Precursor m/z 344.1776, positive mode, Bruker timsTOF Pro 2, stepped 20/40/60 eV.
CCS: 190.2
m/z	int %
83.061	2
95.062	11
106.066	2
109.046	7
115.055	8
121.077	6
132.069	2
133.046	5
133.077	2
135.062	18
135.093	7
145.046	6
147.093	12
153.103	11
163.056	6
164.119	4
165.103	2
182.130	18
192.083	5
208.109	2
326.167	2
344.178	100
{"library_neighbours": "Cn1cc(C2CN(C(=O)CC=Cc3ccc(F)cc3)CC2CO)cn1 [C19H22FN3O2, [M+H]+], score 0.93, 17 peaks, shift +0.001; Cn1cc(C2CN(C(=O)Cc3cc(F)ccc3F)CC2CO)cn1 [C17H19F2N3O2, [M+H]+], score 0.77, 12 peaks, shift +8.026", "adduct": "[M+H]+", "formula": "C19H22FN3O2", "diagnostic_ions": "109.046 = fluorobenzyl", "smiles": "Cn1cc(C2CN(C(=O)CC=Cc3ccccc3F)CC2CO)cn1"}
